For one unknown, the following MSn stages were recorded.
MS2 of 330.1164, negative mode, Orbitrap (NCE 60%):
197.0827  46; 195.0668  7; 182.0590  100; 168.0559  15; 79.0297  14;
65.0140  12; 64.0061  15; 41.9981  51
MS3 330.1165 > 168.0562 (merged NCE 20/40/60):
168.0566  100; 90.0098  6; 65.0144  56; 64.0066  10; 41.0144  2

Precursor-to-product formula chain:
C16H14F2N5O- -(C6H8F2N2O)-> C10H6N3-
1. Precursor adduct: [M-H]-
2. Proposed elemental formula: C16H15F2N5O
3. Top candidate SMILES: n1[nH]c(NC(=O)C2CC2C(F)F)c2c(-c3ccccc3)nn(C)c12
